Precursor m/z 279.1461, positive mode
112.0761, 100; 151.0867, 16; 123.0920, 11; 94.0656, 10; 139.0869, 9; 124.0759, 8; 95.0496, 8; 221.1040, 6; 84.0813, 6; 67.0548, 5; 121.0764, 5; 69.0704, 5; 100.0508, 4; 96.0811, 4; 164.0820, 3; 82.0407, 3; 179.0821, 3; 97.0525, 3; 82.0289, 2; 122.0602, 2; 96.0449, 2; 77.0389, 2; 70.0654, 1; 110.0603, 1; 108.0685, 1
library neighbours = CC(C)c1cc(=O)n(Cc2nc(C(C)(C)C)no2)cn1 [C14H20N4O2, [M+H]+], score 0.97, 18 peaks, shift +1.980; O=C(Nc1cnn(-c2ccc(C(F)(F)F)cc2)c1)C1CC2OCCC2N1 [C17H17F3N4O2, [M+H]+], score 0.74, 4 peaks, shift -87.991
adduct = [M+H]+
formula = C13H18N4O3
precursor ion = C13H19N4O3+
fragments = 221.1040 C10H13N4O2+, 151.0867 C8H11N2O+, 139.0869 C7H11N2O+, 123.0920 C7H11N2+, 121.0764 C7H9N2+
groups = methoxy; pyrimidine
smiles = COC(C)c1noc(Cn2cnc(C(C)C)cc2=O)n1
name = 3-{[3-(1-methoxyethyl)-1,2,4-oxadiazol-5-yl]methyl}-6-(propan-2-yl)-3,4-dihydropyrimidin-4-one
instrument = Bruker timsTOF Pro 2
collision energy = 40 eV
ccs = 170.0
